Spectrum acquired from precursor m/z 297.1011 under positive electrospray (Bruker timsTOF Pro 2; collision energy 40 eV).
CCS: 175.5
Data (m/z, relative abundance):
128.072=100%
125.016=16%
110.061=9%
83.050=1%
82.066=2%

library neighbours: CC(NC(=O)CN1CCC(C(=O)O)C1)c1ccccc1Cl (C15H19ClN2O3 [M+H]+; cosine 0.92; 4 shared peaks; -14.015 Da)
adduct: [M+H]+
candidate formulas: C14H17ClN2O3 (+3.6 ppm), C13H17N2O4P (+4.2 ppm), C9H18Cl2N6O (+6.4 ppm), C8H15F2N6O2P (-8.1 ppm), C15H12N4O3 (+9.7 ppm); 41 CHNOPSFCl formulas within 10 ppm
formula: C14H17ClN2O3
fragments: 128.072 C6H10NO2+; 125.016 C7H6Cl+; 110.061 C6H8NO+
diagnostic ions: 125.016 = chlorobenzyl
groups: carboxylic acid; amide; tertiary amine; benzene ring; pyrrolidine; aryl chloride
smiles: O=C(CN1CCC(C(=O)O)C1)NCc1ccc(Cl)cc1
